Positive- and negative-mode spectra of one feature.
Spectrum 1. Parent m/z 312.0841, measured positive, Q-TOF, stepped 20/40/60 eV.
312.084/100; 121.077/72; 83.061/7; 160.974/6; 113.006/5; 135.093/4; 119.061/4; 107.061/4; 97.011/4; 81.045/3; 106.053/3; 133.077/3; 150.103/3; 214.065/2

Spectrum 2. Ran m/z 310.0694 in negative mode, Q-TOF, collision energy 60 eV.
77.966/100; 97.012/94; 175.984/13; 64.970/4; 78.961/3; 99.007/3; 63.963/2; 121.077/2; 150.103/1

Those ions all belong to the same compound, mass 311.0768 from 312.0841 as [M+H]+, 311.0767 from 310.0694 as [M-H]-.
FORMULA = C13H17N3O2S2
FRAGMENTS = from the [M+H]+ precursor, 160.974 C5H5O2S2+, 135.093 C8H11N2+, 121.077 C7H9N2+, 119.061 C7H7N2+, 83.061 C4H7N2+
SMILES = Cc1ccc(S(=O)(=O)NCC2CCn3ccnc3C2)s1
